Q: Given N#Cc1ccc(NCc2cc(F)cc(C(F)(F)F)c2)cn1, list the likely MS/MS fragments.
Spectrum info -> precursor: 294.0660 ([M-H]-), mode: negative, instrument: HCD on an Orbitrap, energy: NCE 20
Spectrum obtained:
+++ [over 30%] | 294.066
++ [5 to 30%] | 103.030 163.018
+ [up to 5%] | 274.060
